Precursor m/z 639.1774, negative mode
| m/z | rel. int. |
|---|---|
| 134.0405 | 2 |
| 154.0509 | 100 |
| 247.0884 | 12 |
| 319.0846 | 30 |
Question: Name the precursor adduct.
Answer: [2M-H]-
Question: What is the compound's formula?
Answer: C14H13FN4O4
Question: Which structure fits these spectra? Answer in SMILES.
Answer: O=C(O)C1COCCN1C(=O)c1cn(-c2ccc(F)cc2)nn1
Question: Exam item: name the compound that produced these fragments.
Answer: 4-[1-(4-fluorophenyl)-1H-1,2,3-triazole-4-carbonyl]morpholine-3-carboxylic acid
Question: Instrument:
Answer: Bruker timsTOF Pro 2
Question: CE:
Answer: 40 eV
Question: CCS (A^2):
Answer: 233.2
